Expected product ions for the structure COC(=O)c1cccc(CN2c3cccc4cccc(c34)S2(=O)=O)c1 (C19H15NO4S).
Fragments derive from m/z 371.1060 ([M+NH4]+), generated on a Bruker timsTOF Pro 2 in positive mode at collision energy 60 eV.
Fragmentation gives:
large: m/z 89.0389 [C7H5+] 90.0469 [C7H6+] 91.0546 [C7H7+] 118.0419 [C8H6O+] 119.0496 [C8H7O+] 149.0607 [C9H9O2+]
medium: m/z 154.0667 [C11H8N+] 229.0875
CCS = 187.1
